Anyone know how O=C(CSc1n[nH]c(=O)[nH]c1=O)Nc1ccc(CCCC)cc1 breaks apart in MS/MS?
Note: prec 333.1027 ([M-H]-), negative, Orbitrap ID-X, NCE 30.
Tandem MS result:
183.9810,"100" C5H2N3O3S-;
333.1012,"87" C15H17N4O3S-;
86.9903,"58";
41.9980,"55" CNO-;
259.1187,"52";
140.9755,"52" C4HN2O2S-;
289.1119,"34" C14H17N4OS-;
220.0790,"33" C12H14NOS-
